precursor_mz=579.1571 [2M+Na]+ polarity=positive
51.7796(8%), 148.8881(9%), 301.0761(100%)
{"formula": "C12H14N4O2S", "instrument": "Bruker timsTOF Pro 2", "collision_energy": "40 eV", "ccs": "229.0"}
